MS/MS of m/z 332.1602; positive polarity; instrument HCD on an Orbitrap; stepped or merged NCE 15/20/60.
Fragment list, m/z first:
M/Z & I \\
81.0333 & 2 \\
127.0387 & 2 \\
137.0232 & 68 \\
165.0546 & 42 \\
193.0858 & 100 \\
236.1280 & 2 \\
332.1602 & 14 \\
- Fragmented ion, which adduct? [M+H]+
- Key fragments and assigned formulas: 193.0858 C11H13O3+; 165.0546 C9H9O3+
- Deduce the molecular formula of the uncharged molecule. C17H21N3O4
- Calculate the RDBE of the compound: 9
- Propose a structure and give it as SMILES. CCOc1ccc(C(=O)NCCn2ncccc2=O)cc1OCC
